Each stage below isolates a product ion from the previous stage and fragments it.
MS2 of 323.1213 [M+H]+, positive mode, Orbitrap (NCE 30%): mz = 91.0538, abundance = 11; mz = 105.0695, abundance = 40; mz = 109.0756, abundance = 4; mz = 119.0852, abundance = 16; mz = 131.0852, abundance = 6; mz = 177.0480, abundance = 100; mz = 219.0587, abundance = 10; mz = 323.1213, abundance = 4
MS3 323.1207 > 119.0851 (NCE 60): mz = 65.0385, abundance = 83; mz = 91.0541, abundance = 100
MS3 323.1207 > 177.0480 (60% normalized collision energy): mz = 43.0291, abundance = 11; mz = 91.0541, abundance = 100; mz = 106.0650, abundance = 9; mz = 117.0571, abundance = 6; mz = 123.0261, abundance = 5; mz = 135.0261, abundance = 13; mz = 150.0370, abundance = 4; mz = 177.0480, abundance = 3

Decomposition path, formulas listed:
C19H19N2OS+ -(C10H8N2OS)-> C9H11+
C19H19N2OS+ -(C10H10O)-> C9H9N2S+
Question: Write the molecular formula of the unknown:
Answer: C19H18N2OS
Question: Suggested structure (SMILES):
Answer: CC(CC=NNC(=O)c1csc2ccccc12)c1ccccc1
